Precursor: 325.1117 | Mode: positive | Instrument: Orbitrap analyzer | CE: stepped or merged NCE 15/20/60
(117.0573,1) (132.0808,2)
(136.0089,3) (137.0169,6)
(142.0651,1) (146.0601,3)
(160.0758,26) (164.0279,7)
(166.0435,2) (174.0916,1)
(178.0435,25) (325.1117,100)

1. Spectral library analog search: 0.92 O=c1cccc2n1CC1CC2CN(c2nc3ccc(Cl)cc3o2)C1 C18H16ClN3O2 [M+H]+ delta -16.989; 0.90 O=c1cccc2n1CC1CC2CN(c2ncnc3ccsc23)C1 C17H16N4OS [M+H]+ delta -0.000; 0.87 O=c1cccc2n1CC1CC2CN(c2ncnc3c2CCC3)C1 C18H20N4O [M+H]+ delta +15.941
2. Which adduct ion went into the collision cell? [M+H]+
3. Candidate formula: C17H16N4OS
4. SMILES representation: O=c1cccc2n1CC1CC2CN(c2nc3cnccc3s2)C1
